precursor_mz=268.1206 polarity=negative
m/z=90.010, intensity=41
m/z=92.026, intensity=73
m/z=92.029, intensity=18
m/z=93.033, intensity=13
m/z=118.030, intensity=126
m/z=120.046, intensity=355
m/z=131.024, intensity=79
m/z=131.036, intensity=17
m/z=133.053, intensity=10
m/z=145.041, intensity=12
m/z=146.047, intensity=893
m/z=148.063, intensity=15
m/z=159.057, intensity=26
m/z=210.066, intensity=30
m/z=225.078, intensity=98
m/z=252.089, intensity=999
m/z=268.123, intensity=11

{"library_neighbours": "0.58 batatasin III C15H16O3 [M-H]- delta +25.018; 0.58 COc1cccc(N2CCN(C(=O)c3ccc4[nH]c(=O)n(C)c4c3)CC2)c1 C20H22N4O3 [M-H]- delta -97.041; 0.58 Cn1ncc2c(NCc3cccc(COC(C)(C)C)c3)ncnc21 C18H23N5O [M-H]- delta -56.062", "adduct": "[M-H]-", "formula": "C14H15N5O", "fragments": "252.089 C13H10N5O-; 146.047 C6H4N5-; 120.046 C7H6NO-", "smiles": "COc1cccc(CNc2ncnc3c2cnn3C)c1", "name": "N-[(3-methoxyphenyl)methyl]-1-methyl-1H-pyrazolo[3,4-d]pyrimidin-4-amine", "instrument": "Bruker timsTOF Pro 2", "collision_energy": "40 eV", "ccs": "165.6"}
